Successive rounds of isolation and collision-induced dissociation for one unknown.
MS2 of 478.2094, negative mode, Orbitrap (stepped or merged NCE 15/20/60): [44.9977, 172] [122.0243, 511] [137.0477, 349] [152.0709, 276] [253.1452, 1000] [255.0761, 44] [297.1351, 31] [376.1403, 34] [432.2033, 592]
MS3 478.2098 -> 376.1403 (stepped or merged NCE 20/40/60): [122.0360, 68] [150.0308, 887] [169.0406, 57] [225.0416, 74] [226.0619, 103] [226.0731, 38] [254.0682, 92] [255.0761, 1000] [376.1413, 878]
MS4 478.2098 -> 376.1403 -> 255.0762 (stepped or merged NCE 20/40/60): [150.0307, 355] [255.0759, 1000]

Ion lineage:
C25H28N5O5- -(C5H10O2)-> C20H18N5O3-
{"adduct": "[M+HCOO]-", "formula": "C24H27N5O3", "name": "3-(2,4-DIMETHOXYPHENYL)-1-{3-[6-(PIPERIDIN-1-YL)PYRIDAZIN-3-YL]PHENYL}UREA", "smiles": "COc1ccc(NC(=O)Nc2cccc(-c3ccc(N4CCCCC4)nn3)c2)c(OC)c1"}
